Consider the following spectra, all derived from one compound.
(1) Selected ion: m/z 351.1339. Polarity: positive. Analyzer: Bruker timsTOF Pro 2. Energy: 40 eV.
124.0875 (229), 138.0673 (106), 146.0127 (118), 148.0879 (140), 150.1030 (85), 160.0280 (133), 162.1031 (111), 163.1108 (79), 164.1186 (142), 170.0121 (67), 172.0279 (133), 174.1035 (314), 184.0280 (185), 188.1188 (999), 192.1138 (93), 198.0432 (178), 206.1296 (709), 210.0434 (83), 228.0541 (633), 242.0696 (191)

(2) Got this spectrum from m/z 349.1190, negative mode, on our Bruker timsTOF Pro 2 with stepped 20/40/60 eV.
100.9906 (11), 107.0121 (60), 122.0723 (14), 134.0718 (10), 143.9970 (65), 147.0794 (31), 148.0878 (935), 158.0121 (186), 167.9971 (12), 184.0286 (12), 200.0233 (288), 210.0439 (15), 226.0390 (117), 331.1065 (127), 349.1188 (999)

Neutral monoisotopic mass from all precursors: 350.1266 from 351.1339 as [M+H]+; 350.1263 from 349.1190 as [M-H]-.
Question: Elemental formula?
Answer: C15H19ClN6O2
Question: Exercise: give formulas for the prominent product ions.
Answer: from the [M-H]- precursor, 331.1065 C15H16ClN6O-; 226.0390 C9H9ClN3O2-; 200.0233 C7H7ClN3O2-; 158.0121 C5H5ClN3O-; 148.0878 C8H10N3-
Question: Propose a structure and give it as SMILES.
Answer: COc1ncc(Cl)c(NCC2CCC(c3nc(C4CC4)n[nH]3)O2)n1
